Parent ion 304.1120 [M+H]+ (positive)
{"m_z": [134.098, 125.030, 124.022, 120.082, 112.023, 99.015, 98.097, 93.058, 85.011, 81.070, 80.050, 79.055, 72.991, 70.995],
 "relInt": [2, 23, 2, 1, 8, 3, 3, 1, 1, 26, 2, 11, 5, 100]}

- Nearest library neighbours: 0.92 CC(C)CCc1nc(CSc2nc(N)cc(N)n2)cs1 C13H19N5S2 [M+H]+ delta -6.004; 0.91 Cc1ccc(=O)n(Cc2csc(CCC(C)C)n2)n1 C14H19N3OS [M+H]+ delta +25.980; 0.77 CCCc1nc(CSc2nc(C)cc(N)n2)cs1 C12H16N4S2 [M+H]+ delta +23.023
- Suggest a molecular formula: C15H17N3O2S
- Which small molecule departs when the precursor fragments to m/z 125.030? C9H11N2O2
- Write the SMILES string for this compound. CC(C)CCc1nc(Cn2c(=O)oc3cccnc32)cs1
- Instrument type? Bruker timsTOF Pro 2
- CE: 60 eV
- CCS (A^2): 169.1
